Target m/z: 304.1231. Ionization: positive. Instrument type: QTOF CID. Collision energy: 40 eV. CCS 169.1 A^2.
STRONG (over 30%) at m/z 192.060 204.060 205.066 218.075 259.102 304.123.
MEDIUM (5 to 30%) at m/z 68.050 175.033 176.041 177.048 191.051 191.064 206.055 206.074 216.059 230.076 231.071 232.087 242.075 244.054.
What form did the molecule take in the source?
[M+H]+
Monoisotopic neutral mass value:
303.1154
Which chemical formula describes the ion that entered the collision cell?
C14H18N5OS+
Annotate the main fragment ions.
259.102 C13H15N4S+; 218.075 C11H12N3S+; 204.060 C10H10N3S+
Assign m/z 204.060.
C10H10N3S+
Annotated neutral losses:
CH3NO (formamide (or NH3 + CO)) to 259.102
Predicted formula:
C14H17N5OS
RDBE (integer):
9
Which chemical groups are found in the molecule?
amide, secondary amine, aniline nitrogen, piperazine, thiophene, pyrimidine
Structural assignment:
Cc1cc(N2CCNC(C(N)=O)C2)nc(-c2cccs2)n1
